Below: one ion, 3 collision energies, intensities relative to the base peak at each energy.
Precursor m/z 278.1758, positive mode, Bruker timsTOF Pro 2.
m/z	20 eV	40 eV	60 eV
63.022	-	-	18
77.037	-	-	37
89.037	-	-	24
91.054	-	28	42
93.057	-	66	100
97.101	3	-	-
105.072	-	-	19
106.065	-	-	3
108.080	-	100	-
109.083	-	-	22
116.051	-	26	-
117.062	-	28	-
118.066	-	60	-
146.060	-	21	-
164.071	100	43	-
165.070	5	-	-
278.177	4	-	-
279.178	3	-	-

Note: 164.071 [C9H10NO2+] is the top peak at low CE, replaced by 93.057 [C6H7N+] once the energy is high.
Adduct	[M+H]+
Fragments	164.071 C9H10NO2+; 146.060 C9H8NO+; 118.066 C8H8N+; 116.051 C8H6N+; 108.080 C7H10N+; 105.072 C8H9+; 93.057 C6H7N+; 91.054 C7H7+
Formula	C16H23NO3
Smiles	CC1CCCC(OCc2cccc(NC(=O)CO)c2)C1
